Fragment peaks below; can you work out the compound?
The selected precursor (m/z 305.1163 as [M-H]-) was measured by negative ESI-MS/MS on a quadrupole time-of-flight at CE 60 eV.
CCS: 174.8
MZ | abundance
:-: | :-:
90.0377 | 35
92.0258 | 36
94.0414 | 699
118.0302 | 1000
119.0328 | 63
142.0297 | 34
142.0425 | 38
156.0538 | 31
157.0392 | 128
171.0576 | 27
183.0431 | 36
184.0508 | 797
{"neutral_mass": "306.1229", "fragments": "184.0508 C10H6N3O-; 94.0414 C4H4N3-; 92.0258 C4H2N3-", "formula": "C16H14N6O", "smiles": "c1ccc2c(c1)oc1c(NCCNc3cnccn3)ncnc12"}
